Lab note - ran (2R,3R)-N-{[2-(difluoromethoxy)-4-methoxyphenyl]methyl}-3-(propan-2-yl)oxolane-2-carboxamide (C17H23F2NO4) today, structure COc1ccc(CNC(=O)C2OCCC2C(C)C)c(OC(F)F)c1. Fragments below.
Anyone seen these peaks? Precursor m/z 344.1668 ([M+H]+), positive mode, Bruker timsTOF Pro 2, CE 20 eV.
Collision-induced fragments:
[113.0965 33] [139.0559 2] [142.1234 3] [164.0713 6] [187.0573 100]
